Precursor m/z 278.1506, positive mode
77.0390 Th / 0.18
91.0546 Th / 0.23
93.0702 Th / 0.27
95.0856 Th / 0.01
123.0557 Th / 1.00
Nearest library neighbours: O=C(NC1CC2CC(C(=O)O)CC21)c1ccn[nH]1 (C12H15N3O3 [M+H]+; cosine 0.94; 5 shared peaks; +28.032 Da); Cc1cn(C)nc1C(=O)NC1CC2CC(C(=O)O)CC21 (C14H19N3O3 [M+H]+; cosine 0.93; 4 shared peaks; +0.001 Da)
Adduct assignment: [M+H]+
What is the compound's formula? C14H19N3O3
Annotate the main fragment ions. 123.0557 C6H7N2O+; 93.0702 C7H9+; 91.0546 C7H7+
Does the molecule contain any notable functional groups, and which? carboxylic acid, amide, pyrazole
Putative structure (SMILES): Cc1n[nH]c(C(=O)NC2CC3CC(C(=O)O)CC32)c1C
Any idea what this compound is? rac-(1R,5R,6S)-6-(3,4-dimethyl-1H-pyrazole-5-amido)bicyclo[3.2.0]heptane-3-carboxylic acid
Instrument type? Bruker timsTOF Pro 2
CE: 40 eV
Collision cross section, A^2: 166.0
